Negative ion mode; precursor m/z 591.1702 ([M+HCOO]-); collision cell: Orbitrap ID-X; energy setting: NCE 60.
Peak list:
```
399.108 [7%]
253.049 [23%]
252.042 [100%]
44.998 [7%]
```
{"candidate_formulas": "C20H35O15P (+1.2 ppm), C27H30O12 (-3.2 ppm), C19H31ClF4N8S2 (-3.3 ppm), C16H35FN2O15S (-4.1 ppm); 301 CHNOPSFCl formulas within 5 ppm", "formula": "C27H30O12", "fragments": "253.049 C15H9O4-, 252.042 C15H8O4-, 44.998 CHO2-", "smiles": "CC1OC(Oc2ccc(-c3coc4cc(OC5OC(C)C(O)C(O)C5O)ccc4c3=O)cc2)C(O)C(O)C1O", "main_family": "Streptomycetaceae"}
